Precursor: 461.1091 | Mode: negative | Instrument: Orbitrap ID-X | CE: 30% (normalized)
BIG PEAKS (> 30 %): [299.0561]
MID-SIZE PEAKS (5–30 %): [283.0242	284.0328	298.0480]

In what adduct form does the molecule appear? [M-H]-
Q: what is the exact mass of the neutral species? 462.1162
PRECURSOR_FORMULA: C22H21O11-
Assign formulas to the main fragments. 299.0561 C16H11O6-, 298.0480 C16H10O6-, 284.0328 C15H8O6-, 283.0242 C15H7O6-
What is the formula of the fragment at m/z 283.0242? C15H7O6-
Name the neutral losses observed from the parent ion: C6H10O5 (an anhydrohexose) to 299.0561
Molecular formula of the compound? C22H22O11
Determine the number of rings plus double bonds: 12
Which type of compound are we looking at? Phenylpropanoids and polyketides > Isoflavonoids
Biosynthesis-based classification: Shikimates and Phenylpropanoids; Isoflavonoids
Notes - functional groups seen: phenol; alcohol; methoxy; glycoside; benzene ring
Name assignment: Tectoridin
Give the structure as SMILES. c12cc(OC3OC(CO)C(O)C(O)C3O)c(OC)c(O)c1c(=O)c(-c1ccc(O)cc1)co2
